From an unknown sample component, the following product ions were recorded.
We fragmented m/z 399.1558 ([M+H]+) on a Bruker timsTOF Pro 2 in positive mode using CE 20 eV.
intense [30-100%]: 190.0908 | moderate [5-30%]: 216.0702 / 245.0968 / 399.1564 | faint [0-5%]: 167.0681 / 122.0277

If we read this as [M+H]+, the neutral should be 399.1558 - 1.0073 = 398.1485 Da.
Mass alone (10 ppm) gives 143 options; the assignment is C19H24F2N2O3S, error +2.4 ppm, RDBE 8.
The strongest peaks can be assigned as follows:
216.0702 C9H14NO3S+, loss of C10H11F2N
190.0908 C8H16NO2S+, loss of C11H9F2NO
167.0681 C10H9F2+, loss of C9H16N2O3S
Fragments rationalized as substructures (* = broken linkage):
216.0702 *C(=O)N1CCC2(CCC2)S(=O)(=O)CC1
190.0908 *N1CCC2(CCC2)S(=O)(=O)CC1
167.0681 *CC1CC1c1c(F)cccc1F
All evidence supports C19H24F2N2O3S with the connectivity O=C(NCC1CC1c1c(F)cccc1F)N1CCC2(CCC2)S(=O)(=O)CC1.
